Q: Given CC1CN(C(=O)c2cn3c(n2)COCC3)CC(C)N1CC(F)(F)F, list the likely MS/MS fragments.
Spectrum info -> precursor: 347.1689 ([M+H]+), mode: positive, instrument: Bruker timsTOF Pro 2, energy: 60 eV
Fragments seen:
79.029 7
107.024 57
125.036 3
151.051 100
